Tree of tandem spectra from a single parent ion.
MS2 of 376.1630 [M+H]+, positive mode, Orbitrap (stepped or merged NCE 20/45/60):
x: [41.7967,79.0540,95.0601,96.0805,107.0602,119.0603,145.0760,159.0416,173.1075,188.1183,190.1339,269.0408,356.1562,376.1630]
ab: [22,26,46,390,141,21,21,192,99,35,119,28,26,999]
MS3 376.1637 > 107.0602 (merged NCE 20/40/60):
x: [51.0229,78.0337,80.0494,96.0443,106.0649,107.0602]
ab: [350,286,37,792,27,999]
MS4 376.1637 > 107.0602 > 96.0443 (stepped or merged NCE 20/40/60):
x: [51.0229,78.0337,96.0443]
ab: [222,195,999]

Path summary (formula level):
C20H21F3N3O+ -(C14H14F3NO)-> C6H7N2+
Formula	C20H20F3N3O
Smiles	O=C(Cc1cccc(C(F)(F)F)c1)N1CCC2CN(c3ccccn3)CC21
